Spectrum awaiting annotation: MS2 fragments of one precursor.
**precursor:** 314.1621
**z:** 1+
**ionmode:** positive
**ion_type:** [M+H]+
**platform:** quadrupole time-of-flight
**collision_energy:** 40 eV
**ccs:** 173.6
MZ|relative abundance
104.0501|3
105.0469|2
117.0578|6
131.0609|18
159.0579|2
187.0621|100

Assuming [M+H]+, what neutral mass results? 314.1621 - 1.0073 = 313.1548 Da.
At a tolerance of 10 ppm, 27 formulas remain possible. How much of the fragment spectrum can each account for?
C8H21ClFN9O +2.1 ppm, 84%
C16H19N5O2 +3.0 ppm, 97%
C16H27NOS2 +4.5 ppm, 83%
C15H23NO6 +7.3 ppm, 83%
C9H24FN7S2 +9.5 ppm, 83%
Chosen: C16H19N5O2. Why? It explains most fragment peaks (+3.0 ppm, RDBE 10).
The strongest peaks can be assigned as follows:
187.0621 C9H7N4O+, loss of C7H13NO
131.0609 C8H7N2+, loss of C8H13N3O2
117.0578 C8H7N+, loss of C8H13N4O2
104.0501 C7H6N+, loss of C9H14N4O2
Portions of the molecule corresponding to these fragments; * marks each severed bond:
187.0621 *C(=O)Nc1c[nH]nc1-c1ccccn1
All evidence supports C16H19N5O2 with the connectivity n1ccccc1-c1n[nH]cc1NC(=O)C(=O)N(CC)CC(=C)C.
